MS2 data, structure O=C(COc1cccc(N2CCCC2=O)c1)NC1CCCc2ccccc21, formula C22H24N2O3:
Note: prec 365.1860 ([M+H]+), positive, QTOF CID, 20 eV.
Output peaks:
131.0853[0.43] 148.0771[0.04] 178.0866[0.19] 179.0961[0.04] 190.0864[0.04] 218.0829[0.13] 235.1083[1.00]
